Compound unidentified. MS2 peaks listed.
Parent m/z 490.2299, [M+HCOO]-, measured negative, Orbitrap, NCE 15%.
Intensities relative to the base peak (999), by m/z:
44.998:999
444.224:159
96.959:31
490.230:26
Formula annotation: C22H31N5O5
Identified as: 1-[3-(3,4-DIMETHOXYPHENYL)-1,2,4-OXADIAZOL-5-YL]-N-[2-(MORPHOLIN-4-YL)ETHYL]PIPERIDINE-4-CARBOXAMIDE
In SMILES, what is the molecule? COc1ccc(-c2noc(N3CCC(C(=O)NCCN4CCOCC4)CC3)n2)cc1OC
